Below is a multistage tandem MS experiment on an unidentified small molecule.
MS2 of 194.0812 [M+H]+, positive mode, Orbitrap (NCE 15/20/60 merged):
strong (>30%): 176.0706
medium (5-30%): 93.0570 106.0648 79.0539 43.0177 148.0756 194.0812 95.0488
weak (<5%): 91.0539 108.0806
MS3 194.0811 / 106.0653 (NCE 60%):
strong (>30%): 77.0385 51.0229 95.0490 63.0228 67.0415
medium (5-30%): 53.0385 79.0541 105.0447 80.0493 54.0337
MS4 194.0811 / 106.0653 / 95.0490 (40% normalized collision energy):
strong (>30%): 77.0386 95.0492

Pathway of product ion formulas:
C10H12NO3+, minus C3H4O3 gives C7H8N+
{"formula": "C10H11NO3", "smiles": "CC(=O)Nc1ccc(C)c(C(=O)O)c1", "name": "5-acetamido-2-methylbenzoic acid"}
